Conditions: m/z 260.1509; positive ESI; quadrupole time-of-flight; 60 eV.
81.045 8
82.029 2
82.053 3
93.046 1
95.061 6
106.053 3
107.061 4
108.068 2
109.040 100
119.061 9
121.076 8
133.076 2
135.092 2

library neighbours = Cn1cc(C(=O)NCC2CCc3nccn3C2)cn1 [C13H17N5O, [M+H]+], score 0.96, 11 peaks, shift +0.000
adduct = [M+H]+
formula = C13H17N5O
fragments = 121.076 C7H9N2+, 119.061 C7H7N2+, 109.040 C5H5N2O+, 95.061 C5H7N2+, 81.045 C4H5N2+
smiles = Cn1nccc1C(=O)N1CCCC(c2ncc[nH]2)C1
